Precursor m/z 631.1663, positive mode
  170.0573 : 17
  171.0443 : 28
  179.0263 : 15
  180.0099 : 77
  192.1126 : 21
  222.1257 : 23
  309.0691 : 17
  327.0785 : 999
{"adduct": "[2M+Na]+", "neutral_mass": "304.0882", "formula": "C15H16N2O3S", "smiles": "Cc1nc(C(=O)NCC(C(=O)O)c2ccccc2)c(C)s1", "name": "3-[(2,5-dimethyl-1,3-thiazol-4-yl)formamido]-2-phenylpropanoic acid", "instrument": "Bruker timsTOF Pro 2", "collision_energy": "60 eV", "ccs": "248.5"}
